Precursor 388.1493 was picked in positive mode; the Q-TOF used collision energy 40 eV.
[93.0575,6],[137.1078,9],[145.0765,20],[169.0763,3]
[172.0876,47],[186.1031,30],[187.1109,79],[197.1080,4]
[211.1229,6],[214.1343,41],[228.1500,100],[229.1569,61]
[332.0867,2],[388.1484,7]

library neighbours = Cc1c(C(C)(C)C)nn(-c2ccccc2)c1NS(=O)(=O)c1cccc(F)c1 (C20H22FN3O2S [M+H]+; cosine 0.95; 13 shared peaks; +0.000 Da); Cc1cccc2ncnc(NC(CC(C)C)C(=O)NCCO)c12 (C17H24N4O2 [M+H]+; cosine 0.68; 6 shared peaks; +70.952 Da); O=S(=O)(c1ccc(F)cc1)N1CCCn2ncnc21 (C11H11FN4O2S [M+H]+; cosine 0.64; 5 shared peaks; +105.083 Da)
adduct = [M+H]+
candidate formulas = C20H22FN3O2S (+0.9 ppm), C12H27ClN5O5P (-4.7 ppm), C15H28F2NO4PS (-6.3 ppm), C17H23ClF5NO (+8.2 ppm), C25H22FNS (-9.5 ppm); 110 CHNOPSFCl formulas within 10 ppm
formula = C20H22FN3O2S
precursor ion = C20H23FN3O2S+
fragments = 228.1500 C14H18N3+, 214.1343 C13H16N3+, 211.1229 C14H15N2+, 137.1078 C8H13N2+
smiles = Cc1c(C(C)(C)C)nn(-c2ccccc2)c1NS(=O)(=O)c1ccc(F)cc1
